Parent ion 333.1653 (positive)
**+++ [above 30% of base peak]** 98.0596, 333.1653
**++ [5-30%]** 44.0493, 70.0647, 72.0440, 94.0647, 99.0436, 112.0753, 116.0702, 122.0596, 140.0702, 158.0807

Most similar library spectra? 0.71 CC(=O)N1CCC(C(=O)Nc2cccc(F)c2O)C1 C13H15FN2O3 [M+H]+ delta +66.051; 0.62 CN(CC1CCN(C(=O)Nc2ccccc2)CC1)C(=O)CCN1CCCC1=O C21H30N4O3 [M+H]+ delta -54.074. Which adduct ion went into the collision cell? [M+H]+. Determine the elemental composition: C14H24N2O7. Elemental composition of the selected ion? C14H25N2O7+. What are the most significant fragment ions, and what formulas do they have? 158.0807 C7H12NO3+; 98.0596 C5H8NO+; 70.0647 C4H8N+. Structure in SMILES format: CNC1C(O)C(NC)C2OC3(O)C(=O)CC(C)OC3OC2C1O. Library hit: Spectinomycin. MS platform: Orbitrap ID-X. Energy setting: NCE 20/45/60 merged.
